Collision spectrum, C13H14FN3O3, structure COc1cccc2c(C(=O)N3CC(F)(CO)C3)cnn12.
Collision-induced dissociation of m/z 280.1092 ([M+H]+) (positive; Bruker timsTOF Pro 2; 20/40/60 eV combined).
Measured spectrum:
strong (>30%): 175.0506 [C9H7N2O2+] 280.1097 [C13H15FN3O3+] 160.0270 [C8H4N2O2+] 132.0342
medium (5-30%): 147.0555 [C8H7N2O+] 119.0605 [C7H7N2+] 104.0370 [C6H4N2+]
weak (<5%): 77.0259 92.0492 90.0341
Ion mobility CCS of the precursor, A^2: 160.7
